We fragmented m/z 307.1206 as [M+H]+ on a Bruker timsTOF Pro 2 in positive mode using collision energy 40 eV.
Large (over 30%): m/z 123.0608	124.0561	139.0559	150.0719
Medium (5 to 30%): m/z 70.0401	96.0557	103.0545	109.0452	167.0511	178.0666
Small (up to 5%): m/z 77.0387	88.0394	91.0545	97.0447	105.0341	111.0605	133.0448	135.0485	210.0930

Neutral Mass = 306.1128
Formula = C14H15FN4O3
Fragments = 139.0559 C8H8FO+, 124.0561 C7H7FN+, 123.0608 C8H8F+
Smiles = COC(=O)C(NC(=O)C(C)n1cncn1)c1ccccc1F
Name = methyl 2-(2-fluorophenyl)-2-[2-(1H-1,2,4-triazol-1-yl)propanamido]acetate
